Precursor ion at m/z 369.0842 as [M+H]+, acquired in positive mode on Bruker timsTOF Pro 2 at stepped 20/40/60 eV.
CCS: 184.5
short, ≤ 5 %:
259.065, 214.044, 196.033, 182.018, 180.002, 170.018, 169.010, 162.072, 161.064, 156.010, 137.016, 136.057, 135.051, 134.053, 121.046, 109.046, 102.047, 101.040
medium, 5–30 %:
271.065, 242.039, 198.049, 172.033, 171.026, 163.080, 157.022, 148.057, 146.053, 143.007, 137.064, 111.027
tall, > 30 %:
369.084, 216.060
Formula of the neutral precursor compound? C17H18ClFN2O2S. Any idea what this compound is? 2-(3-chloro-4-fluorophenyl)-N-[2-(thiophen-2-yl)ethyl]morpholine-4-carboxamide. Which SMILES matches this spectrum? O=C(NCCc1cccs1)N1CCOC(c2ccc(F)c(Cl)c2)C1.
